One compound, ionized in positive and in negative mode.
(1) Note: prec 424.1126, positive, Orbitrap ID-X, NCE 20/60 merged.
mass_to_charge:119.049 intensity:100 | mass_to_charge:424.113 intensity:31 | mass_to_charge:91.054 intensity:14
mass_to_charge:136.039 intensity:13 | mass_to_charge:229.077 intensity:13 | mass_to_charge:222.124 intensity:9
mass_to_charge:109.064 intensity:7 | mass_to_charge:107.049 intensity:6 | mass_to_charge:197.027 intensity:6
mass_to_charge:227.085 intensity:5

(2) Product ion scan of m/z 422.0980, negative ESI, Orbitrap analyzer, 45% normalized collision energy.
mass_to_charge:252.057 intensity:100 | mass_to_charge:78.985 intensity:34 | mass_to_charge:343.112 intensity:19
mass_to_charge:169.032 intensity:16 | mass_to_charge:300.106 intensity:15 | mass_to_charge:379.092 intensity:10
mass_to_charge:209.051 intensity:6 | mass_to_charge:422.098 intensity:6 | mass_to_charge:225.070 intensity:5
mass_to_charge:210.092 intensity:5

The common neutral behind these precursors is 423.1053 from 424.1126 as [M+H]+, 423.1053 from 422.0980 as [M-H]-.
Which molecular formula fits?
C22H18FN3O3S
Top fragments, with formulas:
from the [M+H]+ precursor, 197.027 C9H9O3S+; 119.049 C8H7O+; 91.054 C7H7+
Tentative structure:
Cc1ccc(S(C)(=O)=O)cc1C(=O)Nc1ccc(-c2nc3c(F)cccc3[nH]2)cc1
Identified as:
N-[4-(4-fluoro-1H-1,3-benzodiazol-2-yl)phenyl]-5-methanesulfonyl-2-methylbenzamide
